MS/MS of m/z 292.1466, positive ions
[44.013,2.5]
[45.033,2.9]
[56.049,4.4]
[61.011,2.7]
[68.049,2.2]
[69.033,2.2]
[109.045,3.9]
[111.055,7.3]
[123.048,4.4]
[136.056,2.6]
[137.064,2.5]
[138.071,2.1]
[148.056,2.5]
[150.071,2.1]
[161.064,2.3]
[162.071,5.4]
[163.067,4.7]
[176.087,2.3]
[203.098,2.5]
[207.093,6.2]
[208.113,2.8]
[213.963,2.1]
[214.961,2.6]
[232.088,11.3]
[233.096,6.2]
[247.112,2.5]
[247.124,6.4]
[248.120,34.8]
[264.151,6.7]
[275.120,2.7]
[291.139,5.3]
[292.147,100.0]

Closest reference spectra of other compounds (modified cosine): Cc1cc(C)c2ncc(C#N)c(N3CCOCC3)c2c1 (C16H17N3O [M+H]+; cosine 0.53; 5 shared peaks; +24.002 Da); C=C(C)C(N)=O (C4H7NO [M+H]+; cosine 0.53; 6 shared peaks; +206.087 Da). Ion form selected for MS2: [M+H]+. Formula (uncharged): C15H18FN3O2. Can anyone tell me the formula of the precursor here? C15H19FN3O2+. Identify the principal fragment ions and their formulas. 264.151 C14H19FN3O+; 248.120 C13H15FN3O+; 247.124 C14H16FN2O+; 232.088 C12H11FN3O+; 111.055 C5H7N2O+. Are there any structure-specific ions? 109.045 = fluorobenzyl. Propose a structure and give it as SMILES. O1CCN(c2ccc(C3=NNC(=O)CC3C)cc2F)CC1. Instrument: Orbitrap ID-X, MSn scans merged into one pseudo-MS2. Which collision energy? NCE 20/40/45/60 merged.
